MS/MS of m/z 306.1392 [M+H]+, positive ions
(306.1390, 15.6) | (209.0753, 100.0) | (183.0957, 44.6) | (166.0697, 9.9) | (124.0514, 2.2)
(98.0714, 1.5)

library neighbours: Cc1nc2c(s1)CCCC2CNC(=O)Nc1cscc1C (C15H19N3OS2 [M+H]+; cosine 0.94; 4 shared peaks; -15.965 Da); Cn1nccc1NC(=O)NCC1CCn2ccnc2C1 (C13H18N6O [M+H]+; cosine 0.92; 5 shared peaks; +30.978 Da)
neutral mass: 305.1310
candidate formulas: C8H18F3N5O4 (+2.7 ppm), C14H19N5OS (+2.9 ppm), C13H21ClFN3O2 (+4.2 ppm), C12H21FN3O3P (+4.8 ppm), C11H17F2N5O3 (+6.5 ppm); 27 CHNOPSFCl formulas within 10 ppm
formula: C14H19N5OS
groups: urea; pyrazole; thiazole
smiles: Cc1nc2c(s1)CCCC2CNC(=O)Nc1cnn(C)c1
instrument: Bruker timsTOF Pro 2
collision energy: 20 eV
ccs: 173.5
